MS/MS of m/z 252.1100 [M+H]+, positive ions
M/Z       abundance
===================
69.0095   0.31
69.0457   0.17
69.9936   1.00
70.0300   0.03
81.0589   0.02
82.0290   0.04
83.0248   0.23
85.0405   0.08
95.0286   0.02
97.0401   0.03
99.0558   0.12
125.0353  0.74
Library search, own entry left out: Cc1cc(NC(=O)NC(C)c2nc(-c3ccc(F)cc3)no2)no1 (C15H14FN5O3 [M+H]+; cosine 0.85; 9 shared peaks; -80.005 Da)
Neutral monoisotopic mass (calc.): 251.1018
Which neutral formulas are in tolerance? C10H13N5O3 (+3.5 ppm), C9H18ClN3O3 (-3.8 ppm), C8H10FN9 (-6.4 ppm), C10H13F4N3 (-7.3 ppm); 11 CHNOPSFCl formulas within 10 ppm
Elemental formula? C10H13N5O3
Sum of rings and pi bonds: 7
Annotation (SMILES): Cc1noc(C(C)NC(=O)Nc2cc(C)on2)n1
Name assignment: 1-[1-(3-methyl-1,2,4-oxadiazol-5-yl)ethyl]-3-(5-methyl-1,2-oxazol-3-yl)urea
Instrument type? Bruker timsTOF Pro 2
Collision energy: 60 eV
